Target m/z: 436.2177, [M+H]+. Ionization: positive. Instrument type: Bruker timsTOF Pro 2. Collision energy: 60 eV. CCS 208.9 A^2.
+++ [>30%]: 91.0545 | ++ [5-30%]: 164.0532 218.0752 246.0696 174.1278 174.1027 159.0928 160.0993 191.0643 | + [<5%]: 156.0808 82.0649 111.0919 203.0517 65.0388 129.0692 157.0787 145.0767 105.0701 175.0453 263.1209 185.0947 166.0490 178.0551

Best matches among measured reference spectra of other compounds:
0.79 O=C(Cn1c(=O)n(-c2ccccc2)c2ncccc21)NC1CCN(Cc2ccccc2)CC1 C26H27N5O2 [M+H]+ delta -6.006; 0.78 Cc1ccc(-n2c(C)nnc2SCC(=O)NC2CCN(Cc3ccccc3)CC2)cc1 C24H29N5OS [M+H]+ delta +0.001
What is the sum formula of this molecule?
C24H29N5OS
Parent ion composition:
C24H30N5OS+
Are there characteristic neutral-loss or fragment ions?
91.0545 = benzyl/tropylium
Which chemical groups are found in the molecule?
amide, tertiary amine, thioether, benzene ring, piperidine
Elucidated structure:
Cc1ccc(-n2cnnc2SCC(=O)NC2CCN(Cc3ccccc3)CC2)cc1C
